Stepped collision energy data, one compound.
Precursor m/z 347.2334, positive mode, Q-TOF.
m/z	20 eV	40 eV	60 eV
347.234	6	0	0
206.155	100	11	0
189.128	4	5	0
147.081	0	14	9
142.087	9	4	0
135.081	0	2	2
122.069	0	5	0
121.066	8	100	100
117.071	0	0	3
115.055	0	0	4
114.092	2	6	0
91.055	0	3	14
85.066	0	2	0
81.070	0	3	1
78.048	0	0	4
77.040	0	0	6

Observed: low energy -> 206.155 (C13H20NO+) base peak; high energy -> 121.066 (C8H9O+) base peak.
adduct	[M+H]+
fragments	206.155 C13H20NO+; 147.081 C10H11O+; 121.066 C8H9O+; 91.055 C7H7+
formula	C20H30N2O3
smiles	COc1ccc(C2CCCCCN2C(=O)CNC(=O)C(C)(C)C)cc1
